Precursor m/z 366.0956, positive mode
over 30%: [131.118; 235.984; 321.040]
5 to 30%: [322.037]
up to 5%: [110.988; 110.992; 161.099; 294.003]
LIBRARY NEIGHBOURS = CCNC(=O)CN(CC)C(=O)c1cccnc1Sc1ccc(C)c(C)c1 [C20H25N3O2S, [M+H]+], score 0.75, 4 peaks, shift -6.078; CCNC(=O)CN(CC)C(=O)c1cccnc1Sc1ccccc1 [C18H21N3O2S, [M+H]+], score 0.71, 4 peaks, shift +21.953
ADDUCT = [M+H]+
CANDIDATE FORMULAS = C12H16FN3O9 (+3.5 ppm), C16H19N3O3S2 (+4.2 ppm), C11H20ClN7OS2 (+6.6 ppm); 118 CHNOPSFCl formulas within 10 ppm
FORMULA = C16H19N3O3S2
PRECURSOR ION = C16H20N3O3S2+
SMILES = CCNC(=O)CN(CC)C(=O)c1ccsc1NC(=O)c1cccs1
INSTRUMENT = Bruker timsTOF Pro 2
COLLISION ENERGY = 20 eV
CCS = 258.9
